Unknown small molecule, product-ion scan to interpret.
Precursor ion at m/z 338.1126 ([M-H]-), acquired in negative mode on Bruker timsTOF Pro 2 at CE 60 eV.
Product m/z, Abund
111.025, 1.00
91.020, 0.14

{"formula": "C16H16F3N3O2", "groups": "amide, benzene ring, pyrrolidine, pyrazole, aryl fluoride", "name": "5-(difluoromethyl)-3-[(2S)-2-[(4-fluorophenoxy)methyl]pyrrolidine-1-carbonyl]-1H-pyrazole", "smiles": "O=C(c1cc(C(F)F)[nH]n1)N1CCCC1COc1ccc(F)cc1"}
